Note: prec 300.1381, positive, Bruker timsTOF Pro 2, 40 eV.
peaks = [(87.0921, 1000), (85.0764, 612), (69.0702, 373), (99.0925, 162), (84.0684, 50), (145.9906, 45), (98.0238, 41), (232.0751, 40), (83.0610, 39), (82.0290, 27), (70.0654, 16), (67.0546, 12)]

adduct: [M+H]+
formula: C13H21N3O3S
fragments: 87.0921 C4H11N2+, 85.0764 C4H9N2+, 69.0702 C5H9+
name: 1-(3-methylbut-2-en-1-yl)-4-[(1,2-oxazol-3-yl)methanesulfonyl]piperazine
smiles: CC(C)=CCN1CCN(S(=O)(=O)Cc2ccon2)CC1
